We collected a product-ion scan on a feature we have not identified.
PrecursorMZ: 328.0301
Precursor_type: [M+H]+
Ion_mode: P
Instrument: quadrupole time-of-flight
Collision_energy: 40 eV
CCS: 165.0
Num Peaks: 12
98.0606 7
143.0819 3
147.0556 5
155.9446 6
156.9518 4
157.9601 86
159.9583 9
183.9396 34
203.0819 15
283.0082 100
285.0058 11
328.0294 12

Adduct [M+H]+ -> M = 328.0301 - 1.0073 = 327.0228 Da
Elemental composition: C12H14BrN3O3, +3.0 ppm, RDBE 7.
Interpretation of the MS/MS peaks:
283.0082 C11H12BrN2O2+, loss of formamide (or NH3 + CO) (CH3NO)
203.0819 C11H11N2O2+, loss of CH4BrNO
183.9396 C6H3BrNO+, loss of C6H12N2O2
157.9601 C5H5BrN+, loss of C7H10N2O3
156.9518 C5H4BrN+, loss of C7H11N2O3
155.9446 C5H3BrN+, loss of C7H12N2O3
147.0556 C8H7N2O+, loss of C4H8BrNO2
143.0819 C6H11N2O2+, loss of C6H4BrNO
98.0606 C5H8NO+, loss of C7H7BrN2O2
Portions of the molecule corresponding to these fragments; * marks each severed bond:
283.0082 *C1(O)CCCN(C(=O)c2ccncc2Br)C1
203.0819 *c1cnccc1C(=O)N1CCCC(*)(O)C1
183.9396 *C(=O)c1ccncc1Br
157.9601 *c1ccncc1Br
Compound: NC(=O)C1(O)CCCN(C(=O)c2ccncc2Br)C1; Formula: C12H14BrN3O3
